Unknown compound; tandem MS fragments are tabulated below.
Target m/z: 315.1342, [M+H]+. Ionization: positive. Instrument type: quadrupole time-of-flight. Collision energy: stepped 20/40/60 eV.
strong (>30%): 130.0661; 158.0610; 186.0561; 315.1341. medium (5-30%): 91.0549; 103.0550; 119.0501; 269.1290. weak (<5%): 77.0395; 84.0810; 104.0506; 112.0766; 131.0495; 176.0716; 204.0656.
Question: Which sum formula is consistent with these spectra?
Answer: C17H18N2O4
Question: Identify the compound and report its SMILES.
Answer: Cc1ccc(-c2ocnc2C(=O)N2CCC(C)(C(=O)O)C2)cc1
Question: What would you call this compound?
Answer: 3-methyl-1-[5-(4-methylphenyl)-1,3-oxazole-4-carbonyl]pyrrolidine-3-carboxylic acid
